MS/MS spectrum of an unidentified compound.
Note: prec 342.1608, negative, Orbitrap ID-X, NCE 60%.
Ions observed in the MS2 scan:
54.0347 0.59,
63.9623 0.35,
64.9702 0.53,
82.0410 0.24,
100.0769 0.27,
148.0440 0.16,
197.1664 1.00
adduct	[M-H]-
neutral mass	343.1678
precursor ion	C14H24N5O3S-
formula	C14H25N5O3S
smiles	Cn1nncc1S(=O)(=O)N1CCCC(CNC(=O)C(C)(C)C)C1
